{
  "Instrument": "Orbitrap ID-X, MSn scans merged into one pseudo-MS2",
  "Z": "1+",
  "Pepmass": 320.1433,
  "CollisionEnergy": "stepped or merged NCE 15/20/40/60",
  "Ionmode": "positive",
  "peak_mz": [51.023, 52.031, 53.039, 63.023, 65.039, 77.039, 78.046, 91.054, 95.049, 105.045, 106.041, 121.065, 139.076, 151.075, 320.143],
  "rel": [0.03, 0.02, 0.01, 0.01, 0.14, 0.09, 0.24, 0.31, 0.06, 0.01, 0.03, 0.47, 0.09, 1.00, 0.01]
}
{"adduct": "[M+H]+", "candidate_formulas": "C11H24F2NO5P (0.0 ppm), C8H23ClFN7OS (+0.9 ppm), C14H15F2N7 (+1.0 ppm), C16H21N3O2S (+1.8 ppm), C21H18FNO (-3.8 ppm); 21 CHNOPSFCl formulas within 5 ppm", "formula": "C16H21N3O2S", "smiles": "COc1ccc(CNCCCSc2ncccn2)c(OC)c1"}
